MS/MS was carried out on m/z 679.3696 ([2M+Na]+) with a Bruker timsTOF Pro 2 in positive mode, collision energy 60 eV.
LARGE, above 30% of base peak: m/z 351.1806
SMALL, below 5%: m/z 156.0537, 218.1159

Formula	C18H24N4O2
Rdbe	9
Smiles	Cc1cccnc1-c1noc(C2CCCN(C(=O)C(C)(C)C)C2)n1
